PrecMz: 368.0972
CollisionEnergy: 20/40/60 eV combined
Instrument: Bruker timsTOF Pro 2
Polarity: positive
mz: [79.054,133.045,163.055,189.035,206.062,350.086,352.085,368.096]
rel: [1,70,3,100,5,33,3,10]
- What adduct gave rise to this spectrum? [M+H]+
- What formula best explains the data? C17H18FNO5S
- Putative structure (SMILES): O=C(NCC1(O)CCS(=O)(=O)CC1)c1ccc(-c2ccccc2F)o1
- Any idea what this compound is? 5-(2-fluorophenyl)-N-[(4-hydroxy-1,1-dioxo-1lambda6-thian-4-yl)methyl]furan-2-carboxamide
